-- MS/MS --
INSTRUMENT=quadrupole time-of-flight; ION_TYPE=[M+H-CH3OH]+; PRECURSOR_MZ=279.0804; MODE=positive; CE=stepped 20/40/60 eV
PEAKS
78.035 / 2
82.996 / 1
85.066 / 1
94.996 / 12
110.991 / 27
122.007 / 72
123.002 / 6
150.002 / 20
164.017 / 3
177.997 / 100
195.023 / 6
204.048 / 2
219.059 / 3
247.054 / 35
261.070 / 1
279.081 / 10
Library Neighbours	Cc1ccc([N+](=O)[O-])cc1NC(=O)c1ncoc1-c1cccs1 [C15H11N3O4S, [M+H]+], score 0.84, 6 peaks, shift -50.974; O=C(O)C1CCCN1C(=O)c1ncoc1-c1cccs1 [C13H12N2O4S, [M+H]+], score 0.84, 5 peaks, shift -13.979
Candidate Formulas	C14H15F5O2 (+0.4 ppm), C7H15F5N6S (-1.8 ppm), C14H18N2O4S (+2.0 ppm), C13H20ClFO5 (+3.3 ppm); 55 CHNOPSFCl formulas within 10 ppm
Formula	C14H18N2O4S
Fragments	247.054 C12H11N2O2S+, 177.997 C8H4NO2S+, 122.007 C6H4NS+
Neutral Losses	CH4O (methanol) to 247.054
Smiles	CCC(NC(=O)c1ncoc1-c1cccs1)C(OC)OC
Name	N-(1,1-dimethoxybutan-2-yl)-5-(thiophen-2-yl)-1,3-oxazole-4-carboxamide
